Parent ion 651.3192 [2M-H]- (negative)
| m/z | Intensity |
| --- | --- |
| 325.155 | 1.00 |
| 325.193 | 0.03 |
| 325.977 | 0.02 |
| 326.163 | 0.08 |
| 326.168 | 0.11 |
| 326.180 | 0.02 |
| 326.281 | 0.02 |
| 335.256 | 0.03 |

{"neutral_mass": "326.1630", "formula": "C19H22N2O3", "instrument": "Bruker timsTOF Pro 2", "collision_energy": "40 eV"}
